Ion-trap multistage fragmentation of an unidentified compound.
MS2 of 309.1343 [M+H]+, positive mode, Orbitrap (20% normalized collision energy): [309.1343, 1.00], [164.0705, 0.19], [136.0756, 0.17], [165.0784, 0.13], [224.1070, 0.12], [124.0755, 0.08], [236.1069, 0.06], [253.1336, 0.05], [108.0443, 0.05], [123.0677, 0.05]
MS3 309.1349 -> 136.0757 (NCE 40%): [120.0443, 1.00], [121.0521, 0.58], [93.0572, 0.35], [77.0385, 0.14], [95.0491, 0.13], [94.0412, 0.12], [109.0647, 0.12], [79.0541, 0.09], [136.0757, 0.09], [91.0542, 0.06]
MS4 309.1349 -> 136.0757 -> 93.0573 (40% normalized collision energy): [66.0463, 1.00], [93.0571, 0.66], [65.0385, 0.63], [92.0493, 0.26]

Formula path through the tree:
C17H17N4O2+ -(C9H7N3O)-> C8H10NO+ -(C2H3O)-> C6H7N+
{"formula": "C17H16N4O2", "smiles": "c1ccc(OC)c(NC(=O)Cn2cc(-c3ccccc3)nn2)c1"}
